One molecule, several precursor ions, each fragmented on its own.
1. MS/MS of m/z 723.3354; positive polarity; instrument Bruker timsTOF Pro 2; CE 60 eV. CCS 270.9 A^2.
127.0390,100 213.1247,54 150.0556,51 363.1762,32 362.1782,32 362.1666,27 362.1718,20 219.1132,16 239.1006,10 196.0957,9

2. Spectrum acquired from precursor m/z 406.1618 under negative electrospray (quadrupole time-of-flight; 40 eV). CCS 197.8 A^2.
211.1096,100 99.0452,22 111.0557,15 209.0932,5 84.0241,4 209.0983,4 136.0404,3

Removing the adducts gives 361.1641 from 723.3354 as [2M+H]+, 361.1636 from 406.1618 as [M+HCOO]-.
Question: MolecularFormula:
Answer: C18H23N3O5
Question: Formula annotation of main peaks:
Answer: from the [2M+H]+ precursor, 362.1718 C18H24N3O5+, 219.1132 C12H15N2O2+, 213.1247 C10H17N2O3+, 150.0556 C8H8NO2+, 127.0390 C6H7O3+
Question: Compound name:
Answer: methyl 1-{[(3S)-1-(3-cyclobutyl-1,2-oxazole-4-carbonyl)pyrrolidin-3-yl]carbamoyl}cyclopropane-1-carboxylate
Question: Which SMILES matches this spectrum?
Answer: COC(=O)C1(C(=O)NC2CCN(C(=O)c3conc3C3CCC3)C2)CC1
